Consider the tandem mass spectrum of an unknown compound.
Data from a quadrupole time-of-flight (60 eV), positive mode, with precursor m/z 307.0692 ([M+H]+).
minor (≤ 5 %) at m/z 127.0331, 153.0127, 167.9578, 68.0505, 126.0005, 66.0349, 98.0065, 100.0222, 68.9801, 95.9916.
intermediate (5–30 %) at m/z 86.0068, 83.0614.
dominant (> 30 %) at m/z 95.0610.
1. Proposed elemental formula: C13H14N4OS2
2. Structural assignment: CCn1c(SCc2cnn(C)c2)nc2ccsc2c1=O
